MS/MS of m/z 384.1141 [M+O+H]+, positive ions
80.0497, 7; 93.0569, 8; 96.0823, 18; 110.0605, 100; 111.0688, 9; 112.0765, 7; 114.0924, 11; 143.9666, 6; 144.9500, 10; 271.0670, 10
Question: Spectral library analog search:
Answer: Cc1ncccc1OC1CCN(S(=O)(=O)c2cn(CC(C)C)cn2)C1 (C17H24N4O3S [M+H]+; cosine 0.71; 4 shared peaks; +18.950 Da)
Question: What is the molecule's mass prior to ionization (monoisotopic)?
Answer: 367.1121
Question: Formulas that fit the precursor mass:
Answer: C17H22ClN3O2S (-0.6 ppm), C14H26Cl2F3NS (+1.1 ppm), C13H21NO11 (+1.2 ppm), C15H18FN5O3S (+1.3 ppm); 107 CHNOPSFCl formulas within 10 ppm
Question: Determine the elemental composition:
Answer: C17H22ClN3O2S
Question: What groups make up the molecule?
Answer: amide, tertiary amine, piperidine, thiophene, aryl chloride
Question: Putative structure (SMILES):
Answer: Cc1nc(CN2CCC(CNC(=O)c3sccc3Cl)CC2)oc1C
Question: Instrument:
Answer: Bruker timsTOF Pro 2
Question: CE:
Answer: 40 eV
Question: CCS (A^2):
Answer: 194.4
